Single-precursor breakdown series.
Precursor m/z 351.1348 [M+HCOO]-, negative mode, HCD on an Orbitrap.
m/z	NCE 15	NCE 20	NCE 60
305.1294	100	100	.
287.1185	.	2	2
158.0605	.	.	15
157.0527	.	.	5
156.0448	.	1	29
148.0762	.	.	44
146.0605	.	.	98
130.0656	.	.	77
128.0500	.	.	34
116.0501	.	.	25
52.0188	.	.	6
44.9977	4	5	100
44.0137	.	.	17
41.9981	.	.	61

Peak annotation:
305.1294 C19H17N2O2-, 158.0605 C10H8NO-, 156.0448 C10H6NO-, 148.0762 C9H10NO-, 146.0605 C9H8NO-, 130.0656 C9H8N-, 128.0500 C9H6N-, 116.0501 C8H6N-
Molecular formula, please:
C19H18N2O2
SMILES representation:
O=C(Cc1c[nH]c2ccccc12)NC1c2ccccc2CC1O
